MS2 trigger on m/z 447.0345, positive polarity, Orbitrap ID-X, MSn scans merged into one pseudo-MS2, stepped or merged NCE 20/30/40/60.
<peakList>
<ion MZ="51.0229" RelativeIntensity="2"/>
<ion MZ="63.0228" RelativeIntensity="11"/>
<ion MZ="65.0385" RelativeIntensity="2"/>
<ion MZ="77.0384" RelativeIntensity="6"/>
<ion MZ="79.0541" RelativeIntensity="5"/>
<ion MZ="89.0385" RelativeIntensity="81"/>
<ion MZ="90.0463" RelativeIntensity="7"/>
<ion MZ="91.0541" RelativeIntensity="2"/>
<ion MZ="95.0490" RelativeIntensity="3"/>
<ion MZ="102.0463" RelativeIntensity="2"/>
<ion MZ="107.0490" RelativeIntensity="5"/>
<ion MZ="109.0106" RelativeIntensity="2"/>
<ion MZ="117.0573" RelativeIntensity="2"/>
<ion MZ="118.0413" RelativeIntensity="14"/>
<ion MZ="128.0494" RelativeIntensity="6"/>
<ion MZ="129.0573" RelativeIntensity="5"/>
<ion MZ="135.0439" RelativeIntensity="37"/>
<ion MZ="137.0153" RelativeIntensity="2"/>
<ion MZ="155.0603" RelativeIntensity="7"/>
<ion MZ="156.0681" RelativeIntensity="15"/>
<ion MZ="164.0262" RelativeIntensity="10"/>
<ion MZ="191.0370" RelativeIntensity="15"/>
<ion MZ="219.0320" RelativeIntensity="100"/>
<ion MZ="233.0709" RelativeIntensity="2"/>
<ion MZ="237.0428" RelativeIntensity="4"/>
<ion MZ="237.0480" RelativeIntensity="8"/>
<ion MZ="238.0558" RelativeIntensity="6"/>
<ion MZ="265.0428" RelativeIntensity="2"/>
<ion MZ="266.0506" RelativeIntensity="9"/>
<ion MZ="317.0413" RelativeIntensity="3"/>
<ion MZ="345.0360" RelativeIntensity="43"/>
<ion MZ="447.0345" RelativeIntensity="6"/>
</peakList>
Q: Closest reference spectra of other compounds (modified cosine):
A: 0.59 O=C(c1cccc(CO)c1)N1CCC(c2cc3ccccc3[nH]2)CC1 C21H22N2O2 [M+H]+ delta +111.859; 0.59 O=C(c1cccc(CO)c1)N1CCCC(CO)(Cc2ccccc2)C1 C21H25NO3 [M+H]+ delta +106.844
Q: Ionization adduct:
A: [M+H]+
Q: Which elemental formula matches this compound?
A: C19H15ClN4O3S2
Q: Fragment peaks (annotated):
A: 345.0360 C16H13N2O3S2+; 237.0480 C14H9N2S+; 219.0320 C11H8ClN2O+; 191.0370 C10H8ClN2+; 155.0603 C10H7N2+; 90.0463 C7H6+; 89.0385 C7H5+; 77.0384 C6H5+
Q: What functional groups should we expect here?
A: amide, sulfone, benzene ring, pyrazole, thiazole, aryl chloride
Q: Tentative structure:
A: c1(C(=O)Nc2nc3ccc(S(C)(=O)=O)cc3s2)cccc(Cn2cc(Cl)cn2)c1
Q: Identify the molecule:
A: 3-[(4-chloro-1H-pyrazol-1-yl)methyl]-N-[6-(methylsulfonyl)-1,3-benzothiazol-2-yl]benzamide
